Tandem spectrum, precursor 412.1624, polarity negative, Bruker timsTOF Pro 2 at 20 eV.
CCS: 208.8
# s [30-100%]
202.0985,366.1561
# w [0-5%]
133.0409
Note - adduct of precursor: [M+HCOO]-. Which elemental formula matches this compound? C19H21N5O3. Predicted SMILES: COc1ccc(CNC(=O)N2CCN(c3nc4ccccc4o3)CC2)cn1.
